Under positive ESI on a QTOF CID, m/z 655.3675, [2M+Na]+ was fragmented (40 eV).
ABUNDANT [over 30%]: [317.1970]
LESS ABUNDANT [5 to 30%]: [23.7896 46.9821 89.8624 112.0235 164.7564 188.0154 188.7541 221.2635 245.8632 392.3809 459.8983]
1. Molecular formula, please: C17H24N4O2
